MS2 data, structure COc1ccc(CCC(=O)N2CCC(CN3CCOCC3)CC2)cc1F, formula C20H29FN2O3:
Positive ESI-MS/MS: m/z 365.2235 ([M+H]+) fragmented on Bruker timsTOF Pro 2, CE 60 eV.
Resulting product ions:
• [77.039]=4 C6H5+
• [98.097]=100 C6H12N+
• [105.034]=3 C7H5O+
• [139.056]=48 C8H8FO+
CCS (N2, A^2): 177.8
